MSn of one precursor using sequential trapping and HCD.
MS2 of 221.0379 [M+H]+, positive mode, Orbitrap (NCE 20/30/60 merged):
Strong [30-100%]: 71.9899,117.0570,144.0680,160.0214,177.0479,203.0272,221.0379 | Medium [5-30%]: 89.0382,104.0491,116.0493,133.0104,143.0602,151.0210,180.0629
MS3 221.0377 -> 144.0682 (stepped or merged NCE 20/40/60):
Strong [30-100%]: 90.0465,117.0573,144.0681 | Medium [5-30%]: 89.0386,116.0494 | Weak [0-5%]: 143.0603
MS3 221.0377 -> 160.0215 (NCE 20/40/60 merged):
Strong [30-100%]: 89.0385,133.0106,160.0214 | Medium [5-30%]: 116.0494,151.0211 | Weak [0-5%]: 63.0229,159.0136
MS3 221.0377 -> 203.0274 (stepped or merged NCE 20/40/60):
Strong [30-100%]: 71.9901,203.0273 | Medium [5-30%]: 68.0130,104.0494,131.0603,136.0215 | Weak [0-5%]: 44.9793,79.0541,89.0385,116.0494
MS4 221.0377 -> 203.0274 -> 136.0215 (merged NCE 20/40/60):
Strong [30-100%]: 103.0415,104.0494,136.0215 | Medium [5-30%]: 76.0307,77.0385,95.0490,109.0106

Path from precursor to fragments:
C10H9N2O2S+ -(CH3NO2)-> C9H6NS+
C10H9N2O2S+ -(H2O)-> C10H7N2OS+
Elemental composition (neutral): C10H8N2O2S. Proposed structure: Nc1c(-c2ccccc2)nsc1C(=O)O.
